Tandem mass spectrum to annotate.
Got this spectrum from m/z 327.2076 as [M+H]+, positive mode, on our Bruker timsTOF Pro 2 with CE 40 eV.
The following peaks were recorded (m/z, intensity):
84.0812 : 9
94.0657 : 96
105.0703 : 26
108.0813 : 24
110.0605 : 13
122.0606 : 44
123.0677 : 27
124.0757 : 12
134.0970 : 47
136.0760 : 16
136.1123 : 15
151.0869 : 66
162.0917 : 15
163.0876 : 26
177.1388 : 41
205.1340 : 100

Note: [M+H]+ assumed; M = 327.2076 - 1.0073 = 326.2003 Da.
Candidates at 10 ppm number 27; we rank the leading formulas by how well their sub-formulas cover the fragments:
C17H27FN2O3 -0.8 ppm, 100%
C20H26N2O2 +2.7 ppm, 100%
C13H23FN8O +7.5 ppm, 100%
C17H30N2O2S -7.6 ppm, 100%
Tie-break: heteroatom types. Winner C20H26N2O2 (+2.7 ppm, RDBE 9); runner-up C17H27FN2O3 needs more element kinds.
Consistent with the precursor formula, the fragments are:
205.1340 C12H17N2O+, loss of C8H10O
177.1388 C11H17N2+, loss of C9H10O2
163.0876 C9H11N2O+, loss of C11H16O
151.0869 C8H11N2O+, loss of C12H16O
123.0677 C7H9NO+, loss of C13H18NO
122.0606 C7H8NO+, loss of C13H19NO
108.0813 C7H10N+, loss of C13H17NO2
105.0703 C8H9+, loss of C12H18N2O2
94.0657 C6H8N+, loss of C14H19NO2
Substructure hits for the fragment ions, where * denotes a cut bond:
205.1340 *C1CCN(Cc2ccn(C)c(=O)c2)CC1
123.0677 *Cc1ccn(C)c(=O)c1
122.0606 *Cc1ccn(C)c(=O)c1
105.0703 *CCc1ccccc1
Answer: 1-methyl-4-{[4-(2-phenylethoxy)piperidin-1-yl]methyl}-1,2-dihydropyridin-2-one; C20H26N2O2; Cn1ccc(CN2CCC(OCCc3ccccc3)CC2)cc1=O
